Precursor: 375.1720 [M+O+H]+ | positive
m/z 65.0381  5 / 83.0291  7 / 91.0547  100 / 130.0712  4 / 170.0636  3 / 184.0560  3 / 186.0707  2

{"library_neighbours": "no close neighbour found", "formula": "C20H23FN2O3", "precursor_ion": "C20H24FN2O4+", "diagnostic_ions": "91.0547 = benzyl/tropylium", "rdbe": "10", "smiles": "C1CN(Cc2ccccc2)CC1(O)CN(C)C(=O)c1cc(F)ccc1O", "instrument": "Bruker timsTOF Pro 2", "collision_energy": "60 eV", "ccs": "187.5"}
